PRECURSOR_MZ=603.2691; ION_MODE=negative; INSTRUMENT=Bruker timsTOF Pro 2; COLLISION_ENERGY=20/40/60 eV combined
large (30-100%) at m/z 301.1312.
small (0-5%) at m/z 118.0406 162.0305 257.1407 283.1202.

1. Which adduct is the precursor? [2M-H]-
2. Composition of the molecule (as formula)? C15H18N4O3
3. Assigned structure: C(CC(=O)O)C1CCCCN1C(=O)c1ccc2[nH]nnc2c1
